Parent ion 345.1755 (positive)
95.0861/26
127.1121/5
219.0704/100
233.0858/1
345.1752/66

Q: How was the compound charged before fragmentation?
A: [M+H]+
Q: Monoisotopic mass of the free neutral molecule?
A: 344.1671
Q: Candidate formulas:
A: C15H22F6N2 (-1.4 ppm), C17H29ClN2OS (-2.0 ppm), C18H24N4OS (+3.3 ppm), C15H30F2O2S2 (+7.8 ppm); 49 CHNOPSFCl formulas within 10 ppm
Q: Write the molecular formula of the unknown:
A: C18H24N4OS
Q: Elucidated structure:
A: C=CCn1c(SCC2(COC)CCCC2)nnc1-c1cccnc1
Q: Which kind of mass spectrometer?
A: Bruker timsTOF Pro 2
Q: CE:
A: 20 eV
Q: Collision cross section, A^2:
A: 183.5
